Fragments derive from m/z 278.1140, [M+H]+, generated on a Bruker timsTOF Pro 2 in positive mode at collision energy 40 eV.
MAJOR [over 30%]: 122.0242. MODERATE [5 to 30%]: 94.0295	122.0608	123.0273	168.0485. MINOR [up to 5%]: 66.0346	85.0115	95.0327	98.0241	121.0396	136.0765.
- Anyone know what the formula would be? C13H15N3O4
- Output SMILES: CC(C)N1C(=O)CC(NC(=O)c2cccnc2O)C1=O
